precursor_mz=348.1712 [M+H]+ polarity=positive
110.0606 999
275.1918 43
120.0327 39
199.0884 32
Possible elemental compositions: C10H26FN5O5S (+0.2 ppm), C21H21N3O2 (+1.6 ppm), C13H22F5N3O2 (+2.0 ppm); 51 CHNOPSFCl formulas within 10 ppm. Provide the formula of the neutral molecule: C21H21N3O2. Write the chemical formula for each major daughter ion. 199.0884 C12H11N2O+, 110.0606 C6H8NO+. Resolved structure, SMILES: Cc1ccc(OC2CCN(C(=O)C3(c4ccc(C#N)cc4)CC3)C2)cn1. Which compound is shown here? 4-(1-{3-[(6-methylpyridin-3-yl)oxy]pyrrolidine-1-carbonyl}cyclopropyl)benzonitrile. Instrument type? Bruker timsTOF Pro 2. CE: 40 eV. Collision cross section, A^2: 197.7.
